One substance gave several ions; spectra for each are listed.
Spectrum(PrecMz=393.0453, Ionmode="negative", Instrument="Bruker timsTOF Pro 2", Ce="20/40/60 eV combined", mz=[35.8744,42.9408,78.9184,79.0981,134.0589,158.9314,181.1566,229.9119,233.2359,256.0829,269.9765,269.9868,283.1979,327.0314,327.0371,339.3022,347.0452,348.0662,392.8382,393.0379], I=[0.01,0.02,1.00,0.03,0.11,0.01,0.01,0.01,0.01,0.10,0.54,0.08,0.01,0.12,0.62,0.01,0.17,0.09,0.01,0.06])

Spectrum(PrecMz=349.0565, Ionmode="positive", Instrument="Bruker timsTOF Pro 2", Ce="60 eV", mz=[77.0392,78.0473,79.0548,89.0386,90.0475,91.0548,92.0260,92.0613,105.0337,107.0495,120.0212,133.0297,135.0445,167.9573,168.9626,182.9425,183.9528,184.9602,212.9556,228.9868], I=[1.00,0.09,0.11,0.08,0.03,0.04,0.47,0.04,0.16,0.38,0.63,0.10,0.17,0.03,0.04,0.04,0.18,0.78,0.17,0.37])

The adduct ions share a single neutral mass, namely 348.0471 from 393.0453 as [M+HCOO]-, 348.0492 from 349.0565 as [M+H]+.
Q: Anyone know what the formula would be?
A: C13H18BrFN2O3
Q: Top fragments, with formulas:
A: from the [M+H]+ precursor, 184.9602 C7H6BrO+; 135.0445 C8H7O2+; 107.0495 C7H7O+; 105.0337 C7H5O+; 89.0386 C7H5+
Q: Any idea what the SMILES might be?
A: COc1cc(CNC(=O)NCCCF)cc(Br)c1OC
